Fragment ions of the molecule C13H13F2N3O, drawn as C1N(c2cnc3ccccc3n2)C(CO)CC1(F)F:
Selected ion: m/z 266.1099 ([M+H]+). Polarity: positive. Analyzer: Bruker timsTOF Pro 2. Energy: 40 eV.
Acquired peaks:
M/Z: 266.1105; 248.1000; 228.0942; 208.0873; 207.0789; 202.0779; 190.0783; 184.0869; 182.0726; 181.0760; 170.0717; 158.0721; 146.0717; 145.0640; 143.0610; 131.0609; 129.0452; 120.0626; 102.0343; 81.0342
int: 5; 28; 20; 39; 4; 18; 5; 5; 6; 7; 7; 6; 5; 4; 7; 4; 100; 4; 24; 6
assignment: C13H14F2N3O+; C13H12F2N3+; -; C13H10N3+; C13H9N3+; C11H9FN3+; -; C11H10N3+; -; C12H9N2+; C10H8N3+; -; C8H8N3+; -; -; C8H7N2+; C8H5N2+; C5H8F2N+; -; C5H5O+
Ion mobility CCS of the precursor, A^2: 154.1
